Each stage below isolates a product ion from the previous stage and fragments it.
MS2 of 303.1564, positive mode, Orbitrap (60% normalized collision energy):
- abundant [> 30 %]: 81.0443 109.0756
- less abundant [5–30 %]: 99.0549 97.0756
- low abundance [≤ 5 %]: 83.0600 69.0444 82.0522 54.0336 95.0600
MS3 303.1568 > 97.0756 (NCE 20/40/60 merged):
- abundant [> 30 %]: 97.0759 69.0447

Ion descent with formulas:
C14H19N6O2+ -(C9H10N4O2)-> C5H9N2+
Adduct: [M+H]+
Formula: C14H18N6O2
Smiles: CCn1nccc1CN(CCO)c1ncnc2onc(C)c12
